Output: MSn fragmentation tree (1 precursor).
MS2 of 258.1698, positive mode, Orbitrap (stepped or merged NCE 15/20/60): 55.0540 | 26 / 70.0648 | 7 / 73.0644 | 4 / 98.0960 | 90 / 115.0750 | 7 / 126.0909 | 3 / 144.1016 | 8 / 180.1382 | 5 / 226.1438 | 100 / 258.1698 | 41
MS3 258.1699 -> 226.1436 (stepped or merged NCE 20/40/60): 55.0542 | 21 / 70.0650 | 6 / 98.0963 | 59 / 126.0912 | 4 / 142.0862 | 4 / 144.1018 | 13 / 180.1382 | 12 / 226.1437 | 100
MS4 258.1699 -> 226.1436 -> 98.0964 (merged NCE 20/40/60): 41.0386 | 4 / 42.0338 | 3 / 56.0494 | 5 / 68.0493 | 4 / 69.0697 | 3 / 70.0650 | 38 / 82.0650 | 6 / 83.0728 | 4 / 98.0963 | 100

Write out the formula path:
C13H24NO4+ -(CH4O)-> C12H20NO3+ -(C6H8O3)-> C6H12N+
1. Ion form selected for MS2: [M+H]+
2. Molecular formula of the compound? C13H23NO4
3. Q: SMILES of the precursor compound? COC(C)CCC(=O)N1CCCC(C)(C(=O)O)C1
